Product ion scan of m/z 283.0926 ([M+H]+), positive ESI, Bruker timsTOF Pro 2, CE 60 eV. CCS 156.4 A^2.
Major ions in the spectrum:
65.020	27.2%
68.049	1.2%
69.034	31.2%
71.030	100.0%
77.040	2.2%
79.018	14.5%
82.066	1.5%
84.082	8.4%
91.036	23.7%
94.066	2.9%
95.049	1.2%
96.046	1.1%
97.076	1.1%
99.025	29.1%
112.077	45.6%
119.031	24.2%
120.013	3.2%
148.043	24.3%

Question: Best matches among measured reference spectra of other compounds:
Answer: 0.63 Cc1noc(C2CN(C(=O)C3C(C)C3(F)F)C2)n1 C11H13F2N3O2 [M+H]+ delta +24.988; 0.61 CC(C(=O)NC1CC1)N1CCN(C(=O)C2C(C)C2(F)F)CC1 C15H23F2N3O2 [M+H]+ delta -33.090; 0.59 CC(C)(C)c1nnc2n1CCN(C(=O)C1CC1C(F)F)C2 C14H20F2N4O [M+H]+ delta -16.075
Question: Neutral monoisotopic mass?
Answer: 282.0850
Question: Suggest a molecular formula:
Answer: C10H16F2N2O3S
Question: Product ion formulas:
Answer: 148.043 C5H10NO2S+, 119.031 C5H5F2O+, 112.077 C6H10NO+, 91.036 C4H5F2+, 79.018 C5H3O+, 71.030 C4H4F+, 69.034 C4H5O+, 65.020 C2H3F2+
Question: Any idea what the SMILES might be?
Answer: CC1C(C(=O)NCCN2CCCS2(=O)=O)C1(F)F
